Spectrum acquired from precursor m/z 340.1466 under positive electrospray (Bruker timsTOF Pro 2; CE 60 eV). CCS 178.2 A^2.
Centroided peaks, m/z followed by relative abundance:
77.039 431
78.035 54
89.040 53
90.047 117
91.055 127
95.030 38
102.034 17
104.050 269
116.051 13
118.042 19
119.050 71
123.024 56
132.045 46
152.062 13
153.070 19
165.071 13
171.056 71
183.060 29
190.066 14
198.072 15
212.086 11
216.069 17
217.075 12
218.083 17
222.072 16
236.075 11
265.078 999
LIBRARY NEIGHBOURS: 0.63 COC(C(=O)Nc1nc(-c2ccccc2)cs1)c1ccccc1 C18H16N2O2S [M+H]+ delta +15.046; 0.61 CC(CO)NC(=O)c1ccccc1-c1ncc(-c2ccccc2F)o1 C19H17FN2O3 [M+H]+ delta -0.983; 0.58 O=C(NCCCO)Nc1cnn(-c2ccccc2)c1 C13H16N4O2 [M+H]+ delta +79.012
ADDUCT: [M+H]+
CANDIDATE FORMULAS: C19H18FN3O2 (+3.0 ppm), C17H26NO2PS (-8.4 ppm), C18H26ClNOS (-9.0 ppm), C12H23FN3O5P (+10.0 ppm); 50 CHNOPSFCl formulas within 10 ppm
FORMULA: C19H18FN3O2
FRAGMENTS: 265.078 C16H10FN2O+, 119.050 C8H7O+, 95.030 C6H4F+, 91.055 C7H7+
SMILES: CN(C)Cc1cccc(C(=O)Nc2cc(-c3ccccc3F)on2)c1
